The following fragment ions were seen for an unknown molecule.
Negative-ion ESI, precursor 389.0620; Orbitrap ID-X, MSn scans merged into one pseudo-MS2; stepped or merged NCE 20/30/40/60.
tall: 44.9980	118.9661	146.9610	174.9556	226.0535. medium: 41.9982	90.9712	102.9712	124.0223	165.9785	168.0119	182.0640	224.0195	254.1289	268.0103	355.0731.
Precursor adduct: [M-H]-. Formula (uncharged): C18H18N2O4S2. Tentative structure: CC1(C)Cc2c(sc(NC(=S)NC(=O)c3ccccc3)c2C(=O)O)CO1.
